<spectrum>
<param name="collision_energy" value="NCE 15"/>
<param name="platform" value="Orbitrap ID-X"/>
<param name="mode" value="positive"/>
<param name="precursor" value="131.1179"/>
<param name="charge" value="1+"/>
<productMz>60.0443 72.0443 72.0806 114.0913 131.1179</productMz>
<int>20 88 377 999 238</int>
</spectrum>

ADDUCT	[M+H]+
NEUTRAL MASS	130.1106
FORMULA	C6H14N2O
FRAGMENTS	114.0913 C6H12NO+, 72.0806 C4H10N+, 72.0443 C3H6NO+
NEUTRAL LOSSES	H3N (ammonia) to 114.0913
CLASS	Carboximidic acids
SMILES	CC(=O)NCCCCN
NAME	N-(4-aminobutyl)acetamide
REPORTED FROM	Homo sapiens
